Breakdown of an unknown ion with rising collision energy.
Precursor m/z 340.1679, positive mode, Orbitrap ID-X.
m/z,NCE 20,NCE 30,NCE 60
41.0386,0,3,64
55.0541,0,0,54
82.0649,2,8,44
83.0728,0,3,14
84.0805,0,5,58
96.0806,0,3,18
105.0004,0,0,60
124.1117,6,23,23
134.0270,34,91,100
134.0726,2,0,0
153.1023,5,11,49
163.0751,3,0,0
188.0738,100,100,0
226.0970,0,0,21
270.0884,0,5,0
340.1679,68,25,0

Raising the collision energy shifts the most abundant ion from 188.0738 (C8H14NO2S+) to 134.0270 (C4H8NO2S+).
1. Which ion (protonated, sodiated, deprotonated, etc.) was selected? [M+H]+
2. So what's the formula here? C16H25N3O3S
3. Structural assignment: CC(C)(C)c1ccc(OCC2CCN(S(=O)(=O)C3CC3)C2)nn1
